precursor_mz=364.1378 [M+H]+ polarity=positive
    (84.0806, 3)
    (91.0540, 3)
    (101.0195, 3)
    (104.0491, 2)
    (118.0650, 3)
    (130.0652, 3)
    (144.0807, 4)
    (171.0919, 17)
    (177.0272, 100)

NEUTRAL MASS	363.1307
FORMULA	C17H16F3N5O
FRAGMENTS	177.0272 C6H4F3N2O+; 171.0919 C11H11N2+
GROUPS	amide; benzene ring; pyrazole; trifluoromethyl
SMILES	Cn1cc(C(=O)NCCc2ccn(-c3ccccc3)n2)c(C(F)(F)F)n1
INSTRUMENT	Orbitrap ID-X
COLLISION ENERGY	NCE 60
